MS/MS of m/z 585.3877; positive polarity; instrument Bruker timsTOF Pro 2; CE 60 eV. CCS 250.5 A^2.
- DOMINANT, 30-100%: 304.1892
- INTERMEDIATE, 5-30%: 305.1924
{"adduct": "[2M+Na]+", "neutral_mass": "281.1991", "formula": "C16H27NO3"}
